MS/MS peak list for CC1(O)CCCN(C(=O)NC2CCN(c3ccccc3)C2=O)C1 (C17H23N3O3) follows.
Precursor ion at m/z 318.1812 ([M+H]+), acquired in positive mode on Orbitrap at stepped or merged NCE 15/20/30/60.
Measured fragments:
strong (over 30%): m/z 98.096 [C6H12N+]; 106.065 [C7H8N+]; 116.107 [C6H14NO+]; 177.102 [C10H13N2O+]; 203.082 [C11H11N2O2+]; 318.181 [C17H24N3O3+]
medium (5 to 30%): m/z 70.065 [C4H8N+]; 160.076 [C10H10NO+]
